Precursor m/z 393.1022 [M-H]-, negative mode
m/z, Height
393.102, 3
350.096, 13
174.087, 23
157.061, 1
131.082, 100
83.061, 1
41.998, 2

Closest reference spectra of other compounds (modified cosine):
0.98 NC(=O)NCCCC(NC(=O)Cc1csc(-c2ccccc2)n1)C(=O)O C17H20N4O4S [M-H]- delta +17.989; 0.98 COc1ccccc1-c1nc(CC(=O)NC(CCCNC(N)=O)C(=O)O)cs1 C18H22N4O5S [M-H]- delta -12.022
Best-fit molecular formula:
C17H19FN4O4S
Which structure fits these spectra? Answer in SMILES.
NC(=O)NCCCC(NC(=O)Cc1csc(-c2ccccc2F)n1)C(=O)O
Which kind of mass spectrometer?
Orbitrap ID-X, MSn scans merged into one pseudo-MS2
Collision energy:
merged NCE 20/30/40/60
